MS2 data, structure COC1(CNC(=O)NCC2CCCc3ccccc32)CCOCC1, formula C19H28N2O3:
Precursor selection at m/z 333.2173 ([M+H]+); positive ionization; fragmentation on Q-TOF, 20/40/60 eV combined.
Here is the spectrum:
-----
96.0811=18% [C6H10N+]
97.0648=48% [C6H9O+]
114.0915=40% [C6H12NO+]
145.1016=29% [C11H13+]
198.0682=32%
301.1919=100% [C18H25N2O2+]
-----
